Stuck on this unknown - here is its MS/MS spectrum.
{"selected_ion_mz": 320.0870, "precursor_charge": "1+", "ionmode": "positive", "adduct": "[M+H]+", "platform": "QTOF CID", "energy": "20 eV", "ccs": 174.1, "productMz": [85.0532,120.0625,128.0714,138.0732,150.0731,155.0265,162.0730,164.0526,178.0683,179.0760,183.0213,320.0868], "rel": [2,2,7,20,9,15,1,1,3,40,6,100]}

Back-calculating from [M+H]+, 320.0870 - 1.0073 yields a neutral mass of 319.0797 Da.
At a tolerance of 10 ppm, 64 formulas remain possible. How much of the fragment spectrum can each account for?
C9H14ClN7O4 +0.5 ppm, 100%
C9H13F4N3O5 +1.8 ppm, 100%
C14H16ClF2NO3 +3.3 ppm, 100%
Coverage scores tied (C14H16ClF2NO3, C9H14ClN7O4); formula set to C14H16ClF2NO3 (+3.3 ppm, RDBE 6).
Observed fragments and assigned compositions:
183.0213 C9H8ClO2+, loss of C5H9F2NO
179.0760 C7H11F2NO2+, loss of C7H6ClO
150.0731 C6H10F2NO+, loss of C8H7ClO2
138.0732 C5H10F2NO+, loss of C9H7ClO2
128.0714 C6H10NO2+, loss of C8H7ClF2O
Portions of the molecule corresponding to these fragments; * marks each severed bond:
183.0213 *C(=O)COc1ccc(Cl)cc1C
179.0760 *CC(=O)N1CCC(O)(C(F)F)C1
150.0731 *C(=O)N1CCC(*)(C(F)F)C1
138.0732 *N1CCC(O)(C(F)F)C1
Hence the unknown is Cc1cc(Cl)ccc1OCC(=O)N1CCC(O)(C(F)F)C1, corresponding to C14H16ClF2NO3.
